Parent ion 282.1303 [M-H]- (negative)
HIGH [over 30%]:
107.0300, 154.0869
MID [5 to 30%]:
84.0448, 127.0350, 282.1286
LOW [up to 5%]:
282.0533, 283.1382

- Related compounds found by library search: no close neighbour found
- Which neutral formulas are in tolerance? C12H26ClNO2S (+1.1 ppm), C15H19F2NO2 (-2.9 ppm), C10H22FN3O3S (+3.5 ppm), C10H17N7O3 (-6.0 ppm); 19 CHNOPSFCl formulas within 10 ppm
- What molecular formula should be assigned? C15H19F2NO2
- Top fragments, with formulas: 154.0869 C8H12NO2-, 127.0350 C7H5F2-, 107.0300 C7H4F-
- how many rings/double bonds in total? 6
- What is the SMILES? c1(C)cc(C(=O)NC2CCCC2(C)CO)c(F)cc1F
- Instrument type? Bruker timsTOF Pro 2
- Which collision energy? 20/40/60 eV combined
- CCS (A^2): 167.1
